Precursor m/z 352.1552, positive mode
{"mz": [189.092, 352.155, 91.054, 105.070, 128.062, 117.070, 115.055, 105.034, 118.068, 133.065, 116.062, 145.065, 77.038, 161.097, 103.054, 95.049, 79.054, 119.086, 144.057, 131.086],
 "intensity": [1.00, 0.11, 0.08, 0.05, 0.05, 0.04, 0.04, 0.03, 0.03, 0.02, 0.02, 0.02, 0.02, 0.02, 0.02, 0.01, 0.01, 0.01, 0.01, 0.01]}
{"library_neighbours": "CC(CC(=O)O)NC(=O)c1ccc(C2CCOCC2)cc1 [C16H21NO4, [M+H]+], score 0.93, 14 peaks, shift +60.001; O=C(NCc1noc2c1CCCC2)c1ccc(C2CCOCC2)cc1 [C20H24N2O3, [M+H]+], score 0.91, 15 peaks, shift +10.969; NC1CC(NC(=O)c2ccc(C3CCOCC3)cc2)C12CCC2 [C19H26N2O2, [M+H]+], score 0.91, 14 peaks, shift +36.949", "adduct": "[M+H]+", "candidate_formulas": "C21H21NO4 (+2.5 ppm), C11H20ClF2N9 (-5.4 ppm), C13H26Cl2F3N3 (+6.7 ppm); 58 CHNOPSFCl formulas within 10 ppm", "formula": "C21H21NO4", "diagnostic_ions": "105.034 = benzoyl, 91.054 = benzyl/tropylium", "smiles": "O=C(O)C1CN(C(=O)c2ccc(C3CCOCC3)cc2)c2ccccc21", "instrument": "Bruker timsTOF Pro 2", "collision_energy": "20/40/60 eV combined", "ccs": "188.7"}
